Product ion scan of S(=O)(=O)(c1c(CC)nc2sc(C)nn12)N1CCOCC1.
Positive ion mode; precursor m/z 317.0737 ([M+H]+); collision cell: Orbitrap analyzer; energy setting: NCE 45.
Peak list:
Dominant (above 30% of base peak): 86.060 / 125.017 / 126.024 / 166.043 / 168.059 / 317.073
Intermediate (5-30%): 56.049 / 67.042 / 86.006 / 98.006 / 99.014 / 100.021 / 127.032 / 130.032 / 134.027 / 143.027 / 152.027 / 154.043 / 167.051
Minor (below 5%): 68.049
